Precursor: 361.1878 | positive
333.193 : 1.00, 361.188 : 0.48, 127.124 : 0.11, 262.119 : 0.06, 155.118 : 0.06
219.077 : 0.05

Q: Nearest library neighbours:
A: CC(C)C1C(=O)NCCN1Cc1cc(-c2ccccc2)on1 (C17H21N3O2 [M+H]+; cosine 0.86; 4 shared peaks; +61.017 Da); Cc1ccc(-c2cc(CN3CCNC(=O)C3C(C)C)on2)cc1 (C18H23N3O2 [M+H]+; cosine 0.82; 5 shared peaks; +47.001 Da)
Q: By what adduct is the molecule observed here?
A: [M+H]+
Q: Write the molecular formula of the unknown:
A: C18H24N4O4
Q: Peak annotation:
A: 333.193 C17H25N4O3+; 262.119 C13H16N3O3+; 127.124 C7H15N2+
Q: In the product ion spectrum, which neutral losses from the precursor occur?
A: CO (carbon monoxide) to 333.193
Q: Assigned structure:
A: COc1cc2nc(CN3CCNC(=O)C3C(C)C)[nH]c(=O)c2cc1OC
Q: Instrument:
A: Bruker timsTOF Pro 2
Q: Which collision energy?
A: 20 eV
Q: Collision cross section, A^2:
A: 188.8
